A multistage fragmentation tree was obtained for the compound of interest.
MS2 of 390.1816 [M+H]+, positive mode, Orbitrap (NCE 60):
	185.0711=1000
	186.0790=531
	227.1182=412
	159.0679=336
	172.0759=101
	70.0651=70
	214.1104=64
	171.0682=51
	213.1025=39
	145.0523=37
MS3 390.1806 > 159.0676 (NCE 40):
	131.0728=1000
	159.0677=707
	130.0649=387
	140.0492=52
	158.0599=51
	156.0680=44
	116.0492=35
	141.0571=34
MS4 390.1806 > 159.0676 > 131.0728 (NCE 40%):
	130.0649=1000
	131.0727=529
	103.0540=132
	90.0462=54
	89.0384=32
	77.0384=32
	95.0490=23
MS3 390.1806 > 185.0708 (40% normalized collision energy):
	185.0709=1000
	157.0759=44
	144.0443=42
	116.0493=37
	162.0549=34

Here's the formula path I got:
C23H24N3O3+ -(C13H15N2O2)-> C10H9NO+ -(CO)-> C9H9N+
C23H24N3O3+ -(C12H15NO2)-> C11H9N2O+
Molecular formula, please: C23H23N3O3
What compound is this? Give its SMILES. CC(=O)c1ccc(NC(=O)COc2cccc3ccc(N4CCCC4)nc23)cc1
